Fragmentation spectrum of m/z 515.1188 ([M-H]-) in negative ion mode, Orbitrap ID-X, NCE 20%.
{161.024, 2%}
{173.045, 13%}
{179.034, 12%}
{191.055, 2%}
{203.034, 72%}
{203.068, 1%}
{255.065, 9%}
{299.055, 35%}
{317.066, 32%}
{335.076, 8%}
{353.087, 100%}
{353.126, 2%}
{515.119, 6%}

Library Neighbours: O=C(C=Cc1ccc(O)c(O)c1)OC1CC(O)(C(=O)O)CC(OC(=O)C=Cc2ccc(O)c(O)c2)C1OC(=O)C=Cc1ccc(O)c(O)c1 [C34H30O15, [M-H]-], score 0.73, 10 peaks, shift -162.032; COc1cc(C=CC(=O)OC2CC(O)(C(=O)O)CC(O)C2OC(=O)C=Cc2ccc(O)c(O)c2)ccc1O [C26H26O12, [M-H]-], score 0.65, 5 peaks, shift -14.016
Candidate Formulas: C25H24O12 (-1.4 ppm), C27H19ClF2N6O (-3.1 ppm), C18H30ClFN4O6S2 (-3.6 ppm), C18H30Cl2F4N2O4S (+4.1 ppm), C21H28N2O9S2 (+4.8 ppm); 282 CHNOPSFCl formulas within 5 ppm
Formula: C25H24O12
Diagnostic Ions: 179.034 = caffeate
Np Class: Shikimates and Phenylpropanoids > Phenylpropanoids (C6-C3) > Cinnamic acids and derivatives
Name: 1,4-Dicaffeoylquinic acid
Smiles: O=C(C=Cc1ccc(O)c(O)c1)OC1C(O)CC(OC(=O)C=Cc2ccc(O)c(O)c2)(C(=O)O)CC1O
